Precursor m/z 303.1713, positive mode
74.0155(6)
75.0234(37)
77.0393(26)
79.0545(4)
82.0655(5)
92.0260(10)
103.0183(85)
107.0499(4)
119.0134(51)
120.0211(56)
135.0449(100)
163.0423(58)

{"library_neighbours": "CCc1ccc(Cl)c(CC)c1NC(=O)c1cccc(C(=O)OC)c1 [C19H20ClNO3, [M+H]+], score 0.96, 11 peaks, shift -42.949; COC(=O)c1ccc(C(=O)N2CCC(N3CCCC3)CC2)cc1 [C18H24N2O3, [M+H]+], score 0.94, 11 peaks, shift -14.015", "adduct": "[M+H]+", "neutral_mass": "302.1630", "candidate_formulas": "C17H22N2O3 (+3.2 ppm), C13H26F3O2P (+5.9 ppm), C14H23F5O (-9.5 ppm); 22 CHNOPSFCl formulas within 10 ppm", "formula": "C17H22N2O3", "diagnostic_ions": "77.0393 = phenyl", "smiles": "N(CC1CCN(C2CC2)C1)C(=O)c1ccc(C(=O)OC)cc1", "instrument": "Bruker timsTOF Pro 2", "collision_energy": "60 eV", "ccs": "175.9"}
